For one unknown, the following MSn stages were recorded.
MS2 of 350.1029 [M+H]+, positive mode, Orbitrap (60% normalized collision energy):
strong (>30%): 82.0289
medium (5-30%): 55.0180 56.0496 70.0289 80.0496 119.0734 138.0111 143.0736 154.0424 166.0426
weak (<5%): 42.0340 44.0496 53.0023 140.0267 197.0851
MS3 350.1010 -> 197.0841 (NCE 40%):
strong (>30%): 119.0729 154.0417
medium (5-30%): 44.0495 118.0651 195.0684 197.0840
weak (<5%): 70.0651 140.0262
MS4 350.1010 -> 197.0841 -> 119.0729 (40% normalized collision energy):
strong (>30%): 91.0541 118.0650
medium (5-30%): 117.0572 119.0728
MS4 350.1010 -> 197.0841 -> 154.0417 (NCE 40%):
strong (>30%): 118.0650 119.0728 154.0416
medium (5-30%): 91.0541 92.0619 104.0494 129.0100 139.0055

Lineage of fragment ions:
C15H17ClN5O3+ -(C5H3N3O3)-> C10H14ClN2+ -(C2H5ClN)-> C8H9N+
C15H17ClN5O3+ -(C5H3N3O3)-> C10H14ClN2+ -(C2H5N)-> C8H9ClN+
Formula: C15H16ClN5O3
Smiles: O=C(O)Cn1cc(C(=O)N2CCN(c3cccc(Cl)c3)CC2)nn1
